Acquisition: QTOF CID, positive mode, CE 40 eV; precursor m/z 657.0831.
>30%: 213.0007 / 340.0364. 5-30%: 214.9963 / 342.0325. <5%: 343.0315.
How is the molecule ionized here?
[2M+Na]+
What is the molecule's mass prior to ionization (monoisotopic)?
317.0468
Composition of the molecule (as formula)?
C12H13F2N3OS2
What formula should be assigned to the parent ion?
C24H26F4N6NaO2S4+
Calculate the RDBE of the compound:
7
Structure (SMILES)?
CN(C)c1nc(CS(=O)Cc2c(F)cccc2F)ns1
